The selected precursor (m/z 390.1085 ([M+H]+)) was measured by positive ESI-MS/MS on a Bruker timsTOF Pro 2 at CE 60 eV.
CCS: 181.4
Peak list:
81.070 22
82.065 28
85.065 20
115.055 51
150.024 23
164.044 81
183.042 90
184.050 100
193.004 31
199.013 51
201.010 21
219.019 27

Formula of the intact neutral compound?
C18H19ClF3NO3
Predicted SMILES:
O=C(O)CC1CCN(C(=O)C2(c3cc(C(F)(F)F)ccc3Cl)CC2)CC1
